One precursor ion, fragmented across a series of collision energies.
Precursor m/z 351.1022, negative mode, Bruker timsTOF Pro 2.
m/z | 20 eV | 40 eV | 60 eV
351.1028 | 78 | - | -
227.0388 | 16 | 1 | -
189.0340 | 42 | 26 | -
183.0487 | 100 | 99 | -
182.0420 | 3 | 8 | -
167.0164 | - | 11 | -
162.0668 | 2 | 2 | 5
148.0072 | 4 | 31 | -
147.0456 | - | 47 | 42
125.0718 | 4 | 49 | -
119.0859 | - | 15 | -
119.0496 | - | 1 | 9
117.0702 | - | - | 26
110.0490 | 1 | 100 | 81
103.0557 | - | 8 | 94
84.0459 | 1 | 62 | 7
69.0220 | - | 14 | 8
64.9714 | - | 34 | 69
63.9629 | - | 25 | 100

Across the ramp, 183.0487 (C9H11O2S-) is the base peak at the low end and 63.9629 (O2S-) at the high end.
Adduct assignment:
[M-H]-
Which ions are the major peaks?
227.0388 C10H11O4S-, 189.0340 C6H9N2O3S-, 183.0487 C9H11O2S-, 167.0164 C8H7O2S-, 147.0456 C9H7O2-, 125.0718 C6H9N2O-, 119.0859 C9H11-, 117.0702 C9H9-
Deduce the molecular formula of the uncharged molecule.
C16H20N2O5S
What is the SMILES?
CN(c1c(C)noc1C)S(=O)(=O)c1cc(C(=O)O)ccc1C(C)C
What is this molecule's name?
3-[(3,5-dimethyl-1,2-oxazol-4-yl)(methyl)sulfamoyl]-4-(propan-2-yl)benzoic acid
